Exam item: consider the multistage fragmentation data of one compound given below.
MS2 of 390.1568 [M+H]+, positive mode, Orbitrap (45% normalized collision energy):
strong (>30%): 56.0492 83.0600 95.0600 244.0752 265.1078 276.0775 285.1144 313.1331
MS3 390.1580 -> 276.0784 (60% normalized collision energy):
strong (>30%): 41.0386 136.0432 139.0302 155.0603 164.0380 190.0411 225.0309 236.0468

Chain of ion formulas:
C18H21FN5O4+ -(C5H10N2O)-> C13H11FN3O3+
Q: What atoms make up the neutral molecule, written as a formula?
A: C18H20FN5O4
Q: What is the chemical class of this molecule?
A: Organoheterocyclic compounds > Diazanaphthalenes > Naphthyridines
Q: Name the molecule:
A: Gemifloxacin
Q: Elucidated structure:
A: CON=C1CN(c2nc3c(cc2F)c(=O)c(C(=O)O)cn3C2CC2)CC1CN
